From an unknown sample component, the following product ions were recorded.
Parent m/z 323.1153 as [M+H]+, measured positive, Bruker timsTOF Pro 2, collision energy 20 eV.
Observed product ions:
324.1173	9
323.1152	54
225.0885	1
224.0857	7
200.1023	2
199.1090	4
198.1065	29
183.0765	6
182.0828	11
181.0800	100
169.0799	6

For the [M+H]+ case the neutral comes to 323.1153 - 1.0073 = 322.1080 Da.
formula_candidates=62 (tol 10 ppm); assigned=C12H17F3N4OS; error=+1.6 ppm; rdbe=5
Which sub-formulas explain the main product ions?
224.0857 C10H14N3OS+, loss of C2H4F3N
169.0799 C8H13N2S+, loss of C4H5F3N2O
Putative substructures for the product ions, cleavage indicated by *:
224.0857 *C(=O)NCCc1csc(N2CCCC2)n1
169.0799 *Cc1csc(N2CCCC2)n1
The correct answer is 1-{2-[2-(pyrrolidin-1-yl)-1,3-thiazol-4-yl]ethyl}-3-(2,2,2-trifluoroethyl)urea, C12H17F3N4OS, SMILES FC(F)(F)CNC(=O)NCCc1csc(N2CCCC2)n1.
